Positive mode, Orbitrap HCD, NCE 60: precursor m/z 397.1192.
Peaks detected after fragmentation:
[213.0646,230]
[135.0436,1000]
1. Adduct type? [M+Na]+
2. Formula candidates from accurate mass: C19H22N2O4S (-0.1 ppm), C19H19F5O2 (-1.4 ppm), C15H29F2O2PS2 (-4.0 ppm), C12H19FN8O3S (+4.0 ppm); 60 CHNOPSFCl formulas within 5 ppm
3. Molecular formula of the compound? C19H22N2O4S
4. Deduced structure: c1(CCS(=O)(=O)Nc2ccc(OC)c(N3CCCC3=O)c2)ccccc1
